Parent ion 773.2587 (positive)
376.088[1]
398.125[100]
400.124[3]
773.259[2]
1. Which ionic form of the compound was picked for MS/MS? [2M+Na]+
2. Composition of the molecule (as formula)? C19H22ClN3O3
3. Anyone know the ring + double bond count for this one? 10
4. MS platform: Bruker timsTOF Pro 2
5. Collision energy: 20/40/60 eV combined
6. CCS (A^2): 277.9
